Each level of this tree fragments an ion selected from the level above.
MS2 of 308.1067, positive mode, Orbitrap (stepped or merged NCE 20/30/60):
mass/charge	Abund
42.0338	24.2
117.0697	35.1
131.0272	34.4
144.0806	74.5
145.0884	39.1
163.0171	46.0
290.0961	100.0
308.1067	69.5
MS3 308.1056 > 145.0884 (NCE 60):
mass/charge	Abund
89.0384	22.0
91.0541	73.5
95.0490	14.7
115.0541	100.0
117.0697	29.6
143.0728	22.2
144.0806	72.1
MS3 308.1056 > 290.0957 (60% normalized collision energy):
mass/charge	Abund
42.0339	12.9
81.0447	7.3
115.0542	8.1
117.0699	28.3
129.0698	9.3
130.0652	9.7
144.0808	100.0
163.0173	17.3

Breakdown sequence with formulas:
C14H18N3O3S+ -(C4H7N2O3S)-> C10H11N+
C14H18N3O3S+ -(H2O)-> C14H16N3O2S+
Question: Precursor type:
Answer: [M+H]+
Question: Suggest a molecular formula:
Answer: C14H17N3O3S
Question: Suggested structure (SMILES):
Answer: C1(CNS(=O)(=O)c2cn(C)cn2)Cc2ccccc2CO1
